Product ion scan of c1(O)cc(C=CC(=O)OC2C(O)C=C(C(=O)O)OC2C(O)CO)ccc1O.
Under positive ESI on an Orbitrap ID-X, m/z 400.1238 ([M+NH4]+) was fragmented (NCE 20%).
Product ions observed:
(113.0235, 14)
(143.0341, 4)
(163.0393, 61)
(167.0344, 3)
(181.0500, 100)
(185.0449, 16)
